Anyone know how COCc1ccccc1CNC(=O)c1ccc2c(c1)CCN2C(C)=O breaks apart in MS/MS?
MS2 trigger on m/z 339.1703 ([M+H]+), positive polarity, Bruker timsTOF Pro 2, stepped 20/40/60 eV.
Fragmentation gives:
strong (>30%): 146.061 [C9H8NO+] 188.071 [C11H10NO2+]
medium (5-30%): 118.066 [C8H8N+] 307.145 [C19H19N2O2+]
weak (<5%): 91.055 [C7H7+] 105.070 [C8H9+] 117.058 [C8H7N+]
CCS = 186.0
